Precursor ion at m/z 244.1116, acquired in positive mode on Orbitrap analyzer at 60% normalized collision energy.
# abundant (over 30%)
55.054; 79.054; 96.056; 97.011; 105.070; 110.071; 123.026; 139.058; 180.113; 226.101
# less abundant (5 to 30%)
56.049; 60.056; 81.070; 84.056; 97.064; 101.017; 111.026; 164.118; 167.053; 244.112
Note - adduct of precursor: [M+H]+. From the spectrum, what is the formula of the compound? C10H17N3O2S. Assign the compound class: Organoheterocyclic compounds / Biotin and derivatives. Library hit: 5-[(3aS,4S,6aR)-2-imino-1,3,3a,4,6,6a-hexahydrothieno[3,4-d]imidazol-4-yl]pentanoic acid. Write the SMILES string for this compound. NC1=NC2C(CSC2CCCCC(=O)O)N1.
